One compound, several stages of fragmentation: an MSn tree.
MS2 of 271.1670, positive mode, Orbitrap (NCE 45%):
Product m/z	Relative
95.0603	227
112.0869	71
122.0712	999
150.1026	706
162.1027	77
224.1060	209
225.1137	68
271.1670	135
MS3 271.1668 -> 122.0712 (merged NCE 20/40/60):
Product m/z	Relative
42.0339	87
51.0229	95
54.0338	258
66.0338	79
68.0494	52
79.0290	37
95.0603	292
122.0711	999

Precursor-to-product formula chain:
C14H19N6+ -(C8H11N3)-> C6H8N3+
- Adduct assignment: [M+H]+
- Elemental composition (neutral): C14H18N6
- What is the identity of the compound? 1-methyl-5-(5,6,7,8-tetrahydroquinazolin-4-yl)-1H,4H,5H,6H-pyrrolo[3,4-c]pyrazol-3-amine
- Suggested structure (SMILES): Cn1nc(N)c2c1CN(c1ncnc3c1CCCC3)C2
